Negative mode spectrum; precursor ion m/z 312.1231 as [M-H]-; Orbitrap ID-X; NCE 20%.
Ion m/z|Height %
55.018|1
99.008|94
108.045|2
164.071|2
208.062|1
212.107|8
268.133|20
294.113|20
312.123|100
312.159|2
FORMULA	C18H19NO4
FRAGMENTS	294.113 C18H16NO3-; 268.133 C17H18NO2-; 212.107 C14H14NO-; 99.008 C4H3O3-
NAME	4-oxo-4-[3-(2-phenylethoxy)anilino]butanoic acid
SMILES	O=C(O)CCC(=O)Nc1cccc(OCCc2ccccc2)c1
